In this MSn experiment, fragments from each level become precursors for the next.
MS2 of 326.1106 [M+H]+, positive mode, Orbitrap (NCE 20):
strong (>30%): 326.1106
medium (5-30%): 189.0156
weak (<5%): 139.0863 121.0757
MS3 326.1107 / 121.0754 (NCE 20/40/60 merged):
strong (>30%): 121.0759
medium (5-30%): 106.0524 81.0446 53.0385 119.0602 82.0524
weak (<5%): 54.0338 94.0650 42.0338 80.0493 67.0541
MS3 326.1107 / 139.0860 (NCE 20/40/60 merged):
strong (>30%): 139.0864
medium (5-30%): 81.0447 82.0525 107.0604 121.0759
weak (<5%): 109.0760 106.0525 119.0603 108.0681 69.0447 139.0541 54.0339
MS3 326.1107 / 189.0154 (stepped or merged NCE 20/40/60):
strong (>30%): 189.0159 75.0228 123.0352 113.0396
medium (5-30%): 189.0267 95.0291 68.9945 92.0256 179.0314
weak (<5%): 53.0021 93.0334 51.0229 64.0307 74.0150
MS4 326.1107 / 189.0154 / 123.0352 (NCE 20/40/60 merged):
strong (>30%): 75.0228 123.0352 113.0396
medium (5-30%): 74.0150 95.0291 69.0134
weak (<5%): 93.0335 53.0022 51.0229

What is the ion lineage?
C15H15F3N3O2+, minus C8H6F3NO2 gives C7H9N2+
C15H15F3N3O2+, minus C7H11N3 gives C8H4F3O2+
Empirical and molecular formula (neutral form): C15H14F3N3O2. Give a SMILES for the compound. O=C(c1cccc(OC(F)(F)F)c1)N1CC(Cn2ccnc2)C1.
